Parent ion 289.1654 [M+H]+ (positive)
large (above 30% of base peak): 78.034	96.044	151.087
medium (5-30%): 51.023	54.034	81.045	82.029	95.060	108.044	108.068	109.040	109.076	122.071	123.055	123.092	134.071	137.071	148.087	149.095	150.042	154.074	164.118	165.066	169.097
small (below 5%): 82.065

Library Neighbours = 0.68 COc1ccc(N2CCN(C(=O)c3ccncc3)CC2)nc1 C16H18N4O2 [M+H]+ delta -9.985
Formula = C15H20N4O2
Fragments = 151.087 C8H11N2O+; 96.044 C5H6NO+; 78.034 C5H4N+
Smiles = O=C(c1cc(C(C)C)nn1C)N(C)c1ncccc1OC
Instrument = Orbitrap ID-X
Collision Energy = NCE 60%
